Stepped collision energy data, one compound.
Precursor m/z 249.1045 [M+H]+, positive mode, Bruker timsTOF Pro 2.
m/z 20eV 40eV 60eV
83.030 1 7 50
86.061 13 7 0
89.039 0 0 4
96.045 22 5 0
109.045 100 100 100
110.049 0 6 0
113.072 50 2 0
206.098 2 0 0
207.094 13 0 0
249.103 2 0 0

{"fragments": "207.094 C11H12FN2O+, 113.072 C5H9N2O+, 109.045 C7H6F+", "formula": "C13H13FN2O2", "smiles": "Cc1noc(C)c1NC(=O)Cc1ccccc1F"}
